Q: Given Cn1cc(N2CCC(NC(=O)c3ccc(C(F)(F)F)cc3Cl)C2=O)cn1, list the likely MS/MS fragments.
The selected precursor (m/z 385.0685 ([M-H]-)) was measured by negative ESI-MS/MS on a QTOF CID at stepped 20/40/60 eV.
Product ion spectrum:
**Intense** 205.0733 [C9H9N4O2-], 385.0683 [C16H13ClF3N4O2-], 178.9886 [C7H3ClF3-]
**Moderate** 149.0840
CCS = 189.7
